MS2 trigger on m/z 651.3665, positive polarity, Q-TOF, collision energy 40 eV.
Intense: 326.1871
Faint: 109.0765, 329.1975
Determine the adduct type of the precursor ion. [2M+H]+
Anyone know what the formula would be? C19H23N3O2
Molecular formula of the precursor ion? C38H47N6O4+
Major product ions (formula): 326.1871 C19H24N3O2+; 109.0765 C6H9N2+
Rings/DBs: 10
Report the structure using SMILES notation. Cc1n[nH]c(C)c1CCC(=O)N1CCC2(C1)OCc1ccccc12
